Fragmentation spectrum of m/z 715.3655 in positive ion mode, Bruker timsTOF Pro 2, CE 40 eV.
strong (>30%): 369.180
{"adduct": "[2M+Na]+", "formula": "C19H26N2O4", "fragments": "369.180 C19H26N2NaO4+"}
